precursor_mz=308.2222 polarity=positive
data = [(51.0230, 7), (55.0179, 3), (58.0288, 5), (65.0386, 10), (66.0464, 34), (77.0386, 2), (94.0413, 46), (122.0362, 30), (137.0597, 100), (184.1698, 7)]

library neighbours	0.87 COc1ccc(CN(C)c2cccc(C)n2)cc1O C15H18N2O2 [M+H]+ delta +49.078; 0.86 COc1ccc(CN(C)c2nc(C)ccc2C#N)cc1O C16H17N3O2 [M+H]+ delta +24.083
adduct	[M+H]+
neutral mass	307.2147
formula	C18H29NO3
diagnostic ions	77.0386 = phenyl
np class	Alkaloids > Pseudoalkaloids
groups	amide; phenol; methoxy; benzene ring
name	Dihydrocapsaicin
smiles	COc1cc(CNC(=O)CCCCCCC(C)C)ccc1O
main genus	Capsicum
instrument	Orbitrap ID-X, MSn scans merged into one pseudo-MS2
collision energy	stepped or merged NCE 15/20/40/60
